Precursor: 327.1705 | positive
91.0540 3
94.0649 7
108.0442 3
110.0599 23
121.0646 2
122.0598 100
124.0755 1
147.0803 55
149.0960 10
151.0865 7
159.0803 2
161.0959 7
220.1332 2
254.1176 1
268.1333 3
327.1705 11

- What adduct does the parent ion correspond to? [M+H]+
- Formula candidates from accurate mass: C19H22N2O3 (+0.6 ppm), C17H24F2N2S (+1.2 ppm), C16H26ClF3O (+2.4 ppm), C14H23ClN6O (+3.2 ppm), C17H27O4P (-4.5 ppm); 19 CHNOPSFCl formulas within 5 ppm
- MolecularFormula: C19H22N2O3
- Best-matching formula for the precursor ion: C19H23N2O3+
- Assigned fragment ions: 149.0960 C10H13O+, 147.0803 C10H11O+, 122.0598 C7H8NO+, 110.0599 C6H8NO+, 94.0649 C6H8N+
- Structure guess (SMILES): COc1ccc(C2(C(=O)N(C)Cc3cccnc3OC)CC2)cc1
- Exam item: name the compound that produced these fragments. 1-(4-METHOXYPHENYL)-N-[(2-METHOXYPYRIDIN-3-YL)METHYL]-N-METHYLCYCLOPROPANE-1-CARBOXAMIDE
- Which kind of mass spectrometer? Orbitrap ID-X
- Energy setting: 30% (normalized)
